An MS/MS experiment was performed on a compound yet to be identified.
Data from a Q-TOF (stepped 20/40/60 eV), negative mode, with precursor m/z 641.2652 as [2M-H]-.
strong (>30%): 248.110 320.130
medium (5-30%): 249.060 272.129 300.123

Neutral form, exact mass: 321.1376
What's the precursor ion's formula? C34H39F2N2O8-
Top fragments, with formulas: 320.130 C17H19FNO4-, 300.123 C17H18NO4-, 272.129 C16H18NO3-
Which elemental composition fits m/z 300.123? C17H18NO4-
Give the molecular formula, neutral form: C17H20FNO4
Rings/DBs: 8
Substructures: carboxylic acid; amide; benzene ring; aryl fluoride
Name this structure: 2-{4-[2-(cyclohex-1-en-1-yl)acetamido]-2-fluorophenoxy}propanoic acid
Which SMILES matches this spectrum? C1C=C(CC(=O)Nc2ccc(OC(C)C(=O)O)c(F)c2)CCC1
